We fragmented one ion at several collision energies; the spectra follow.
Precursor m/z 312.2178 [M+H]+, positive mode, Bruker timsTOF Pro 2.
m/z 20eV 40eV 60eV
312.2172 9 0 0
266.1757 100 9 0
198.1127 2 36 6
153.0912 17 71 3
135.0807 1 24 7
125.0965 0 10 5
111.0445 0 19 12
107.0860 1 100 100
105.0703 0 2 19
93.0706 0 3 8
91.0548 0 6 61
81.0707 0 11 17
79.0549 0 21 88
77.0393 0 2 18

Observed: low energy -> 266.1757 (C15H24NO3+) base peak; high energy -> 107.0860 (C8H11+) base peak.
Question: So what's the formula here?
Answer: C17H29NO4
Question: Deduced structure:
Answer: C1CC2(C(=O)O)CCC1(C(=O)NCC(CCC)OCC)CC2
